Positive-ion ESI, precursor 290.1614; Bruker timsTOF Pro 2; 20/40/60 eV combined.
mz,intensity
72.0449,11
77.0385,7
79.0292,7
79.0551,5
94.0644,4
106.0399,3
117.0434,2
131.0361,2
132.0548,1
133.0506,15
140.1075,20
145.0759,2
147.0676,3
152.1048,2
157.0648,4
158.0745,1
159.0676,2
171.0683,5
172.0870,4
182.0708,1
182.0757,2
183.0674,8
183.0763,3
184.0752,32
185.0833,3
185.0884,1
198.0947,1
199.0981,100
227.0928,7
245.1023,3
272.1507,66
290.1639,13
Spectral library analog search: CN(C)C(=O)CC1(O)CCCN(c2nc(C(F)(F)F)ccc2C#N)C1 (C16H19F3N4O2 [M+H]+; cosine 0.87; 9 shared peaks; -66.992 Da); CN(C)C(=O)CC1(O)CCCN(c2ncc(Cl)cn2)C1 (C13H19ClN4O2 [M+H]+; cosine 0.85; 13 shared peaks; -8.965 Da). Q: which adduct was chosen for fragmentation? [M+H]+. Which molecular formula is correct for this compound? C14H19N5O2. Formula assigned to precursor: C14H20N5O2+. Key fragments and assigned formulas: 272.1507 C14H18N5O+, 199.0981 C11H11N4+, 140.1075 C8H14NO+, 133.0506 C6H5N4+, 72.0449 C3H6NO+. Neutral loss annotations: H2O (water) to 272.1507. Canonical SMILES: CN(C)C(=O)CC1(O)CCCN(c2nccnc2C#N)C1.
